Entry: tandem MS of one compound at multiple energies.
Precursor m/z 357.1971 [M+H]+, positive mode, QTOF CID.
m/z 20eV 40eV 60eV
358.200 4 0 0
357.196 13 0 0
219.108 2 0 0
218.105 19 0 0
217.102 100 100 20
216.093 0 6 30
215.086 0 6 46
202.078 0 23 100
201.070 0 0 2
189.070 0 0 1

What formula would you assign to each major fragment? 217.102 C17H13+, 216.093 C17H12+, 215.086 C17H11+. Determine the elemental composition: C24H24N2O. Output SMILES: O=C(NC(c1ccccc1)c1cccc2ccccc12)C1CC12CCNC2.
